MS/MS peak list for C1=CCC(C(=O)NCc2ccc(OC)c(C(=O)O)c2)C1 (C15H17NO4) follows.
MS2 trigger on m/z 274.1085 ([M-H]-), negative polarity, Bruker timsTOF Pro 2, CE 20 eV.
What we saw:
110.061 | 37 [C6H8NO-] / 119.049 | 25 [C8H7O-] / 200.108 | 100 [C13H14NO-] / 228.105 | 5 [C14H14NO2-] / 230.117 | 8 [C14H16NO2-]
Collision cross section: 174.7
